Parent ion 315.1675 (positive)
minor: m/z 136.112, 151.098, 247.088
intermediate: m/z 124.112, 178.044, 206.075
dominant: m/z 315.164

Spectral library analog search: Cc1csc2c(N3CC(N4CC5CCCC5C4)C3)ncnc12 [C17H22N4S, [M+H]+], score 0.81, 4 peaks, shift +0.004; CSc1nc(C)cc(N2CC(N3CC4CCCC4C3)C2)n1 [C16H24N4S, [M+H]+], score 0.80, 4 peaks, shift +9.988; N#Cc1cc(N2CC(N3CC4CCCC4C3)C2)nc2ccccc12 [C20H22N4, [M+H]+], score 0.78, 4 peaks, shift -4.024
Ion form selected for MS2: [M+H]+
Write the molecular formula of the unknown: C16H21F3N2O
Identify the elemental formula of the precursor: C16H22F3N2O+
Substructures: amide, aniline nitrogen, benzene ring, pyrrolidine, trifluoromethyl
Can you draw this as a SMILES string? C1CCCN1c1ccc(C(F)(F)F)cc1NC(=O)C(C)(C)C
Which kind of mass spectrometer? Orbitrap ID-X
Which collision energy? NCE 20%
